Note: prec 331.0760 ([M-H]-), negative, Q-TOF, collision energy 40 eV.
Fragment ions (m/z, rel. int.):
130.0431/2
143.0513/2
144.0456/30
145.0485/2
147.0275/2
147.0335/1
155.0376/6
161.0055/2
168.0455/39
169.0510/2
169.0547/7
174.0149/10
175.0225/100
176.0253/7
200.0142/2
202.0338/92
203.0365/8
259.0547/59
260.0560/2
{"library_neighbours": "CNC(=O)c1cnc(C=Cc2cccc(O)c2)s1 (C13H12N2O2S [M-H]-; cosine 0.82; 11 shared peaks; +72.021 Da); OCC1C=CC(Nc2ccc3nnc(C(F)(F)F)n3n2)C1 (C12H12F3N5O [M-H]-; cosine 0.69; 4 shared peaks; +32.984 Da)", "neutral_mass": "332.0831", "formula": "C16H16N2O4S", "name": "2-(3-{2-[5-(methylcarbamoyl)-1,3-thiazol-2-yl]ethenyl}phenoxy)propanoic acid", "smiles": "c1(OC(C)C(=O)O)cccc(C=Cc2ncc(C(=O)NC)s2)c1"}
